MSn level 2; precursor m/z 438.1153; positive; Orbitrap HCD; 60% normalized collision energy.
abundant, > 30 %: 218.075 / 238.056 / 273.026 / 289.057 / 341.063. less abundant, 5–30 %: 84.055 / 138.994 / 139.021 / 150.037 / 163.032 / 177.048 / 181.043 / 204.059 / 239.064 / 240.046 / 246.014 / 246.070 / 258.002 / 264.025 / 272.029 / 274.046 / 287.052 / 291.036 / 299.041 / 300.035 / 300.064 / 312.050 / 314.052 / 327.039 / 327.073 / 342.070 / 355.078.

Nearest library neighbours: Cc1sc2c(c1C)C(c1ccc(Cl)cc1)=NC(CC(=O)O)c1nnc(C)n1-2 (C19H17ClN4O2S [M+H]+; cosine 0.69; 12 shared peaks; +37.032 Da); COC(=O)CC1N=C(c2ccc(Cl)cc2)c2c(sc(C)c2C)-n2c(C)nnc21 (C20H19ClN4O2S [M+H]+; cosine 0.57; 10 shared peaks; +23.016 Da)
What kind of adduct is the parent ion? [M+H]+
Provide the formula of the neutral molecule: C22H20ClN5OS
What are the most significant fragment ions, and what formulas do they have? 342.070 C19H17ClNOS+; 341.063 C17H14ClN4S+; 314.052 C16H13ClN3S+; 289.057 C15H14ClN2S+; 274.046 C15H13ClNS+; 218.075 C11H12N3S+; 204.059 C10H10N3S+; 177.048 C9H9N2S+
Rings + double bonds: 15
In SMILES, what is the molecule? C#CCNC(=O)CC1N=C(c2ccc(Cl)cc2)c2c(sc(C)c2C)-n2c(C)nnc21
Known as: (+)-JQ1 PA
